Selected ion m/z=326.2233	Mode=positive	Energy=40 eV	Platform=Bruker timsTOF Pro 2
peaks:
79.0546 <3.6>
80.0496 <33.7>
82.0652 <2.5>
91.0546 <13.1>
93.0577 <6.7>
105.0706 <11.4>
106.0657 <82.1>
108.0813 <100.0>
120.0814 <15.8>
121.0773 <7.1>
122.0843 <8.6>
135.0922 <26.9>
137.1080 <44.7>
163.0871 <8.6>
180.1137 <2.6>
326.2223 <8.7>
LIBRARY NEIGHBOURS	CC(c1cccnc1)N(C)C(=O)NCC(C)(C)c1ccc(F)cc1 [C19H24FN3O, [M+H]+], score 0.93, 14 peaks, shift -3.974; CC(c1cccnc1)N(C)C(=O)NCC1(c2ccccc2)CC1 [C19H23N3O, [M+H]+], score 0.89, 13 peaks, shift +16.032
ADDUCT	[M+H]+
NEUTRAL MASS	325.2154
CANDIDATE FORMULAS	C12H29ClFN7 (+1.0 ppm), C20H27N3O (+1.9 ppm), C16H33ClFNO2 (-7.3 ppm), C14H32ClN3O3 (+8.6 ppm); 16 CHNOPSFCl formulas within 10 ppm
FORMULA	C20H27N3O
FRAGMENTS	137.1080 C8H13N2+, 108.0813 C7H10N+, 106.0657 C7H8N+
GROUPS	urea, benzene ring, pyridine
SMILES	CC(c1cccnc1)N(C)C(=O)NC(C)C(C)(C)c1ccccc1
